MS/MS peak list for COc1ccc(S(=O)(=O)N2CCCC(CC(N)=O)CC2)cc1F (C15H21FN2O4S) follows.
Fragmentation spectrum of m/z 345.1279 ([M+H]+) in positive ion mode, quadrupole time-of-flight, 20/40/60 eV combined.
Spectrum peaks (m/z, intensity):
ions = [
    (75.0232,2),
    (77.0388,8),
    (82.0653,2),
    (83.0731,3),
    (95.0294,17),
    (95.0733,3),
    (97.0451,3),
    (110.0166,9),
    (111.1046,2),
    (125.0402,29),
    (141.0354,21),
    (153.0468,6),
    (189.0024,45),
    (284.0760,19),
    (300.1076,3),
    (328.1021,100),
    (345.1297,8)
]
Collision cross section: 174.7
